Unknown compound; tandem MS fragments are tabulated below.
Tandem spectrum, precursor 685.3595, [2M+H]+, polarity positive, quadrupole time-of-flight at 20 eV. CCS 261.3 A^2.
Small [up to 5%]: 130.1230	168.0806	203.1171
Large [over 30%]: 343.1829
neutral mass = 342.1755
precursor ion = C34H49F4N4O6+
fragments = 343.1829 C17H25F2N2O3+
formula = C17H24F2N2O3
rdbe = 6
groups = urea; benzene ring
smiles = CC1CC(NC(=O)NCCc2ccccc2OC(F)F)CC(C)O1
